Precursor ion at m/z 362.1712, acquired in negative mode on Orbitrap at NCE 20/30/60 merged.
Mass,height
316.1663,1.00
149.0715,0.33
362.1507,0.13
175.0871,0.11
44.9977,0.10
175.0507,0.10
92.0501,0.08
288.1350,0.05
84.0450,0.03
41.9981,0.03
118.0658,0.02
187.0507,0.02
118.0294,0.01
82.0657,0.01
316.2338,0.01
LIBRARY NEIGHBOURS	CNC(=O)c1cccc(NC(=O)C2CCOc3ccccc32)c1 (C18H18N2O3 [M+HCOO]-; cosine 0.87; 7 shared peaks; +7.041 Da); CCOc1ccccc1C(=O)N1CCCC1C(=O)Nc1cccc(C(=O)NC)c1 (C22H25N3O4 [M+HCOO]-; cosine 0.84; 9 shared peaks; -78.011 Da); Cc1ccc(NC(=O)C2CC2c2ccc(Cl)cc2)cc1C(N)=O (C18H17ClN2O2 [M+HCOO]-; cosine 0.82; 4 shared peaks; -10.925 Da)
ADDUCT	[M+HCOO]-
CANDIDATE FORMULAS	C17H23N3O3 (-3.0 ppm), C9H25ClFN7O2 (-3.9 ppm), C15H22F3N3O (+4.7 ppm); 12 CHNOPSFCl formulas within 5 ppm
FORMULA	C17H23N3O3
DIAGNOSTIC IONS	41.9981 = cyanate
SMILES	CNC(=O)c1cccc(NC(=O)C2(N3CCOCC3)CCC2)c1
